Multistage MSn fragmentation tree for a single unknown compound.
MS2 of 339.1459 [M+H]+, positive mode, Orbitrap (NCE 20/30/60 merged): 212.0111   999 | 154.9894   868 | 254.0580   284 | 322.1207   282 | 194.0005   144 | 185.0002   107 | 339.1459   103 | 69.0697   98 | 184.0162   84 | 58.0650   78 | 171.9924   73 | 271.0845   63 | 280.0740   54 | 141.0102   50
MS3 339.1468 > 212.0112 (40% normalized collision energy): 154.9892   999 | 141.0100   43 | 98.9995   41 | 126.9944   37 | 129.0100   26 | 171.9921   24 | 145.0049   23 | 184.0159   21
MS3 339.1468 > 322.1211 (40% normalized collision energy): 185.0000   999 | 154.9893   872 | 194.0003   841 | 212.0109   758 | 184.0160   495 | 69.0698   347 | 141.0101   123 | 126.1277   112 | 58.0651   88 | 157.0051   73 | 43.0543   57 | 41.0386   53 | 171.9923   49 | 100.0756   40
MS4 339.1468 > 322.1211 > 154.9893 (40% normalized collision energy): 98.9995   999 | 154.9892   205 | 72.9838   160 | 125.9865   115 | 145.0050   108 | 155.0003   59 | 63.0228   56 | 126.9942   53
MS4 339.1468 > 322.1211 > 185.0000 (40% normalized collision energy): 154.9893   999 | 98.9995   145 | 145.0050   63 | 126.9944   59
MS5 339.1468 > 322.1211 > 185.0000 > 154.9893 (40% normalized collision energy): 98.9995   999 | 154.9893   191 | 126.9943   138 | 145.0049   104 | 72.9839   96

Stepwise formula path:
C17H24ClN2O3+ -(C8H17N)-> C9H7ClNO3+
C17H24ClN2O3+ -(H3N)-> C17H21ClNO3+ -(C10H17NO)-> C7H4ClO2+
formula: C17H23ClN2O3
smiles: CC(C)N(C(=O)COc1ccc(Cl)cc1C(N)=O)C1CCCC1
